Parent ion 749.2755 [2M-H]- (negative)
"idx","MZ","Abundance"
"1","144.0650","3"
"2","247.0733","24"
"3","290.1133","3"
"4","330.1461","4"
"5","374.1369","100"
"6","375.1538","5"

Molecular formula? C18H21N3O6. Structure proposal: COc1ccc(-c2noc(CCC(=O)N3CCOC(CC(=O)O)C3)n2)cc1. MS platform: Bruker timsTOF Pro 2. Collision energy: 40 eV. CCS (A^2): 249.3.
